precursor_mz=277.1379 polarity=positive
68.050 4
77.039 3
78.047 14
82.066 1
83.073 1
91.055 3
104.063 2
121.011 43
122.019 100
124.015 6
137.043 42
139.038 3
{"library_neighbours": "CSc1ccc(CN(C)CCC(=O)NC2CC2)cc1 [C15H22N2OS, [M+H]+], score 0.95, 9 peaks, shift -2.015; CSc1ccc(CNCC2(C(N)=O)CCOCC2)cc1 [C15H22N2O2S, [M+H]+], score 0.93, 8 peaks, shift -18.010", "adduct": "[M+H-H2O]+", "neutral_mass": "294.1402", "formula": "C15H22N2O2S", "precursor_ion": "C15H21N2OS+", "diagnostic_ions": "91.055 = benzyl/tropylium, 77.039 = phenyl", "smiles": "C(C(O)C1CC1)N(C)C(=O)NCc1ccc(SC)cc1", "instrument": "Bruker timsTOF Pro 2", "collision_energy": "60 eV", "ccs": "170.7"}
